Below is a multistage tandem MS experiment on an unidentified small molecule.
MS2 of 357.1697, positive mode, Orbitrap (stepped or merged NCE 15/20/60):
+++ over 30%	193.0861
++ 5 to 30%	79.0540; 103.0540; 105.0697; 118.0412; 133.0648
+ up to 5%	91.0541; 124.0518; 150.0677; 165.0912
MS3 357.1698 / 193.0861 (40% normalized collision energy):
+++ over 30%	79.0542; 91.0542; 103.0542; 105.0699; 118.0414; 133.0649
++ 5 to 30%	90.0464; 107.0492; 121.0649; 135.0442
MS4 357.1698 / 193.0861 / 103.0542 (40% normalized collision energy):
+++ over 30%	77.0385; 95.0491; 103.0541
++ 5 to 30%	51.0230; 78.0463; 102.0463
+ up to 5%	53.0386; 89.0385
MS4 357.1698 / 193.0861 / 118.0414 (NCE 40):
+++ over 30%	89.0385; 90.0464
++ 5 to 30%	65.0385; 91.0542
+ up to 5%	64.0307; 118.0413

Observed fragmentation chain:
C21H25O5+, minus C10H12O2 gives C11H13O3+, minus C3H6O3 gives C8H7+
C21H25O5+, minus C10H12O2 gives C11H13O3+, minus C3H7O2 gives C8H6O+
Which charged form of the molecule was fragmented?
[M+H-H2O]+
Assigned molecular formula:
C21H26O6
Name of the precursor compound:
Myrislignan
Report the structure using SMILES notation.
C=CCc1cc(OC)c(OC(C)C(O)c2ccc(O)c(OC)c2)c(OC)c1
Top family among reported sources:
Myristicaceae
